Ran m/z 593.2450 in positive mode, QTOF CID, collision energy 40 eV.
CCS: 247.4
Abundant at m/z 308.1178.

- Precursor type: [2M+Na]+
- Neutral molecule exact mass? 285.1277
- Suggest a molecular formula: C16H16FN3O
